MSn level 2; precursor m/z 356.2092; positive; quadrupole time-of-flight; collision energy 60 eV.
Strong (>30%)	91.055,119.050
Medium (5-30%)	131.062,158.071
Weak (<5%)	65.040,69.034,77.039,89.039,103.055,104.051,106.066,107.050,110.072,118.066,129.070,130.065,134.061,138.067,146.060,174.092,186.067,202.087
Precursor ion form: [M+H]+
MolecularFormula: C19H25N5O2
Give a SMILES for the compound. O=C(CCCn1cncn1)NCc1cccc(C(=O)N2CCCCC2)c1
